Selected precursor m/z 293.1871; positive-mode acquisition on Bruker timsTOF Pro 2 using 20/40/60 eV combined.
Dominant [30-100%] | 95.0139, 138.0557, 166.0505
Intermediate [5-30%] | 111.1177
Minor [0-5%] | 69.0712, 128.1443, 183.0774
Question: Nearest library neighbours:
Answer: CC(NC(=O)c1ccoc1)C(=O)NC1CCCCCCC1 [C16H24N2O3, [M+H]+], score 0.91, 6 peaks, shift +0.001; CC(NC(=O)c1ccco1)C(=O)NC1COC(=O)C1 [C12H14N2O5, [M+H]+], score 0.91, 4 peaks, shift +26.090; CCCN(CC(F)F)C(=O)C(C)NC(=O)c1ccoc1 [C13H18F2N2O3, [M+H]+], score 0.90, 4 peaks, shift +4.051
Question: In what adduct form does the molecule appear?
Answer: [M+H]+
Question: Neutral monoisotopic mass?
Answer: 292.1787
Question: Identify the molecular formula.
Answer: C16H24N2O3
Question: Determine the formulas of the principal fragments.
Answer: 166.0505 C8H8NO3+, 138.0557 C7H8NO2+, 95.0139 C5H3O2+
Question: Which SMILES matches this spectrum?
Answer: CC1CCC(C)(NC(=O)C(C)NC(=O)c2ccoc2)CC1
Question: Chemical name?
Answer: N-(1,4-dimethylcyclohexyl)-2-[(furan-3-yl)formamido]propanamide
